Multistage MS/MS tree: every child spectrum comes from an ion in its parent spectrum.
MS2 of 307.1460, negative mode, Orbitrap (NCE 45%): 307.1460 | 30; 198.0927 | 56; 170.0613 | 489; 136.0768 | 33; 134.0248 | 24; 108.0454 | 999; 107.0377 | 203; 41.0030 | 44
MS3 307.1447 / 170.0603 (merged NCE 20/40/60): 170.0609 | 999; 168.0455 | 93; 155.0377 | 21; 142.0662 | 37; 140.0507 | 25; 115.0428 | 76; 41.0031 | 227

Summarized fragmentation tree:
C19H19N2O2-, minus C8H11NO gives C11H8NO-
Question: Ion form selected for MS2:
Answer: [M-H]-
Question: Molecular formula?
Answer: C19H20N2O2
Question: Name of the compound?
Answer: N-(2-ETHOXYPHENYL)-3-(1H-INDOL-4-YL)PROPANAMIDE
Question: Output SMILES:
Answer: c1ccc(NC(=O)CCc2cccc3[nH]ccc23)c(OCC)c1
